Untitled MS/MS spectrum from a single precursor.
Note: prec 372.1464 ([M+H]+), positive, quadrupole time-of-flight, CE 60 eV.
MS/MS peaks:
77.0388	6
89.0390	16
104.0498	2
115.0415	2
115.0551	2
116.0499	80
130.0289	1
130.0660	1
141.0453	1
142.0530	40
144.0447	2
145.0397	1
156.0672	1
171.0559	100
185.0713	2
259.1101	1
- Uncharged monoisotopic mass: 371.1382
- Proposed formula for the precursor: C21H18N5O2+
- Dominant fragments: 171.0559 C10H7N2O+; 142.0530 C9H6N2+; 116.0499 C8H6N+
- Label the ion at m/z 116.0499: C8H6N+
- Determine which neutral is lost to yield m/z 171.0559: C11H11N3O
- Fingerprint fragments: 77.0388 = phenyl
- Molecular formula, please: C21H17N5O2
- From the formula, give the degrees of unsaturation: 16
- Functional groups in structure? amide; benzene ring; pyrazole; pyrimidine
- Canonical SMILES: Cc1cc(Oc2ncccn2)ccc1NC(=O)c1ccn(-c2ccccc2)n1
